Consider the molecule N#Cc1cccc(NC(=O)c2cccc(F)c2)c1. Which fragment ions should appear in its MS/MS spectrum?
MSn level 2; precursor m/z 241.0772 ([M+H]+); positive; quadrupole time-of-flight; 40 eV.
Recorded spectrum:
strong (>30%): 123.025 [C7H4FO+] 95.030 [C6H4F+]
medium (5-30%): 117.046 75.023 [C6H3+]
weak (<5%): 102.034 [C7H4N+] 74.015 [C6H2+]
Ion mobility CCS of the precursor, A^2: 158.2
